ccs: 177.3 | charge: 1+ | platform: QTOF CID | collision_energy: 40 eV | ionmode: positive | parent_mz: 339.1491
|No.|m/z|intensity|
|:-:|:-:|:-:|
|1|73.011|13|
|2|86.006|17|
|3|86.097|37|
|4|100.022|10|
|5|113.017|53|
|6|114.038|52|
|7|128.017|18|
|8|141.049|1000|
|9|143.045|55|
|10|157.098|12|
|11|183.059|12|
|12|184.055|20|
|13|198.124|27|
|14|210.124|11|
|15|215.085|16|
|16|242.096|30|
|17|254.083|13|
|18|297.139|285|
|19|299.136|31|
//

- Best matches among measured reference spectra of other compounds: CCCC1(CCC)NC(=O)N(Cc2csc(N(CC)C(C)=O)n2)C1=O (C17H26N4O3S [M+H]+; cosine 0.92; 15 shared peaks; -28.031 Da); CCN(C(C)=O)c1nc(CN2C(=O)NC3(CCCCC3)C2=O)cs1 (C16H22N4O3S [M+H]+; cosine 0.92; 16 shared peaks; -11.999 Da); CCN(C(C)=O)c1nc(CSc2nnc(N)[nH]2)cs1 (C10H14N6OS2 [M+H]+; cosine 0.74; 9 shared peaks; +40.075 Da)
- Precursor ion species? [M+H]+
- Composition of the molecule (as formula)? C15H22N4O3S
- Which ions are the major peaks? 297.139 C13H21N4O2S+, 141.049 C6H9N2S+, 113.017 C4H5N2S+, 86.097 C5H12N+
- What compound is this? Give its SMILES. CCCC1(C)NC(=O)N(Cc2csc(N(CC)C(C)=O)n2)C1=O
